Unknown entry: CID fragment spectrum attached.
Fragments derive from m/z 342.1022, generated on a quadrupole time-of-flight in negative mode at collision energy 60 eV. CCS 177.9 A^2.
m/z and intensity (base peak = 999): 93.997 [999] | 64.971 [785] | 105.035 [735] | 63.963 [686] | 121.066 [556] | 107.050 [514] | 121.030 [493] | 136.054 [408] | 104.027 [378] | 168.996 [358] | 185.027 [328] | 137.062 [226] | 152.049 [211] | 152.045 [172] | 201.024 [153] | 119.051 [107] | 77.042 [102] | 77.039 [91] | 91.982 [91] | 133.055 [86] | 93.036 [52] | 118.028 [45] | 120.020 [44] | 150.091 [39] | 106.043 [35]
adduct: [M-H]-
formula: C15H21NO6S
name: (1s,3s)-3-[N-methyl-2-methoxy-5-(methoxymethyl)benzenesulfonamido]cyclobutane-1-carboxylic acid
smiles: c1(OC)ccc(COC)cc1S(=O)(=O)N(C)C1CC(C(=O)O)C1
